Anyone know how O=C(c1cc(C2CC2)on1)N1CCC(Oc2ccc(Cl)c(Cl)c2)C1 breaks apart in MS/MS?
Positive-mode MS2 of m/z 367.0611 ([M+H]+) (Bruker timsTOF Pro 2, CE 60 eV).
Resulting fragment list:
69.0335 31 = C4H5O+ | 96.0445 6 = C5H6NO+ | 115.0545 6 | 132.9610 31 = C5H3Cl2+ | 136.0398 100 = C7H6NO2+ | 145.0654 13 = C10H9O+ | 158.9770 40 = C7H5Cl2+ | 160.9562 15 = C6H3Cl2O+ | 186.9715 7 = C8H5Cl2O+
CCS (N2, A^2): 183.6
